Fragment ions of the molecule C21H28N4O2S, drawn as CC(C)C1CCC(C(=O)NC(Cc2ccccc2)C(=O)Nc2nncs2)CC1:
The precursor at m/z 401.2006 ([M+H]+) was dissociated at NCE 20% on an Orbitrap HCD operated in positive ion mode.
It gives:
102.0116 93
120.0804 999
125.1321 59
272.2005 516
300.1957 368
